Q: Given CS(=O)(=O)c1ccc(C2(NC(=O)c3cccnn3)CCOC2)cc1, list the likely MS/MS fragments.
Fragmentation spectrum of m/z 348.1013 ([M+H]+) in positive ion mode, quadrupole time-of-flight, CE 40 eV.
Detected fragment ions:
124.051 100
121.030 27
118.078 57
117.070 51
115.053 31
107.050 47
107.024 58
91.055 20
Ion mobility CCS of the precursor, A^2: 243.9
